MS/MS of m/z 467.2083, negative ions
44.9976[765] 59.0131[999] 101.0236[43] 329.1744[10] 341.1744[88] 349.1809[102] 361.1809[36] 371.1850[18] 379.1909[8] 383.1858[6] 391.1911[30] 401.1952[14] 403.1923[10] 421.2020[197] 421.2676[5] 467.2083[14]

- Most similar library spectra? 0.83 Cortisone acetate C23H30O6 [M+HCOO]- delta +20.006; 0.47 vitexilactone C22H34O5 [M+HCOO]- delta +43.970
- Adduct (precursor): [M+HCOO]-
- What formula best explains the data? C23H31FO6
- Suggested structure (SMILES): FC12C(O)CC3(C)C(CCC3(O)C(=O)COC(C)=O)C1CCC1=CC(=O)CCC12C
- Name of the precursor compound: Fludrocortisone acetate
- MS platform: Orbitrap ID-X
- Collision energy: 20% (normalized)
